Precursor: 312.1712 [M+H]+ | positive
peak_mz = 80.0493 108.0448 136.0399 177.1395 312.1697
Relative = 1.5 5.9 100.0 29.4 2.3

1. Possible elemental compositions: C12H27Cl2N5 (-1.4 ppm), C18H21N3O2 (+1.8 ppm), C12H23F2N3O4 (-5.6 ppm), C14H27ClFNO3 (-7.8 ppm); 26 CHNOPSFCl formulas within 10 ppm
2. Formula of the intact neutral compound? C18H21N3O2
3. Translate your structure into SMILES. Cc1ccccc1N1CCN(C(=O)Cn2ccccc2=O)CC1
4. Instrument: Bruker timsTOF Pro 2
5. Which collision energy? 20 eV
6. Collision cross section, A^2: 165.9
